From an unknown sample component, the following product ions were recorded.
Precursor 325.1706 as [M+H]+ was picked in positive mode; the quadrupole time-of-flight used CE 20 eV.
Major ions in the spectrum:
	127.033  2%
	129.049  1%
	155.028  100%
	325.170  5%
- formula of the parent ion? C15H25N4O2S+
- Formula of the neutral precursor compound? C15H24N4O2S
- Output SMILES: C1(=O)CCC(NC(=O)c2cnc(NCC)s2)C(C(C)(C)C)N1
